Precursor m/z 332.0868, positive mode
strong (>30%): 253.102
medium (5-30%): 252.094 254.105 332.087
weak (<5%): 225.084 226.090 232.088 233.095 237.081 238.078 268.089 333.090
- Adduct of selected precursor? [M+H]+
- Elemental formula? C16H14FN3O2S
- What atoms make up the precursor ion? C16H15FN3O2S+
- Which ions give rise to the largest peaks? 253.102 C15H12FN3+, 252.094 C15H11FN3+
- From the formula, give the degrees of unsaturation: 11
- Output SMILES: Cc1cc(Nc2ncnc3ccc(S(C)(=O)=O)cc23)ccc1F
- Which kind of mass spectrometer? Bruker timsTOF Pro 2
- Energy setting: 40 eV
- CCS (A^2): 183.2
